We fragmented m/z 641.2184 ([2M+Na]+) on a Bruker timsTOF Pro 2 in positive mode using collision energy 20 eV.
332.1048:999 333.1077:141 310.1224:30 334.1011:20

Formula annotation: C14H19N3O3S
Looking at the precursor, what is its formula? C28H38N6NaO6S2+
Double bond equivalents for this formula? 7
